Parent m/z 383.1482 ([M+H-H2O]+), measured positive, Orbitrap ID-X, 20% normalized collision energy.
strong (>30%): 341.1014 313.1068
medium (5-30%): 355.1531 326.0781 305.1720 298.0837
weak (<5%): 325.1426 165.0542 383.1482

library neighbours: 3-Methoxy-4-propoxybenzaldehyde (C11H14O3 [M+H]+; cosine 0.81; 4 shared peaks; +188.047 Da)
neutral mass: 400.1522
formula: C22H24O7
np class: Shikimates and Phenylpropanoids; Lignans; Dibenzocyclooctadienes lignans
groups: ketone, alcohol, methoxy, benzene ring
name: Heteroclitin G
smiles: COC1=C(OC)C(=O)C23C(=C1)CC(C)C2(C)C(O)c1cc2c(c(OC)c13)OCO2
main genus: Kadsura
